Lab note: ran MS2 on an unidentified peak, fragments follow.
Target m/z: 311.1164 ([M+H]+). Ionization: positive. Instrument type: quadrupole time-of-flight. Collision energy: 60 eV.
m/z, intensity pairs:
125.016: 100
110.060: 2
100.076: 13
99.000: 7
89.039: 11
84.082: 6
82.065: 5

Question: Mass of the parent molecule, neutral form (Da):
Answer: 310.1084
Question: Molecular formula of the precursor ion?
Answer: C15H20ClN2O3+
Question: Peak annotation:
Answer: 125.016 C7H6Cl+, 100.076 C5H10NO+, 89.039 C7H5+, 84.082 C5H10N+, 82.065 C5H8N+
Question: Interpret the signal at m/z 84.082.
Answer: C5H10N+
Question: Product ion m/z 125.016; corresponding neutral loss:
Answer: C8H14N2O3
Question: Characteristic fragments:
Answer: 125.016 = chlorobenzyl; 84.082 = tetrahydropyridinium (piperidine type)
Question: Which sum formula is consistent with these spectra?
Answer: C15H19ClN2O3
Question: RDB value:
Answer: 7
Question: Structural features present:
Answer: amide, alcohol, benzene ring, piperidine, aryl chloride
Question: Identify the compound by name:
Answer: 1-acetyl-N-[(2-chlorophenyl)methyl]-3-hydroxypiperidine-3-carboxamide
Question: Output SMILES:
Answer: CC(=O)N1CCCC(O)(C(=O)NCc2ccccc2Cl)C1
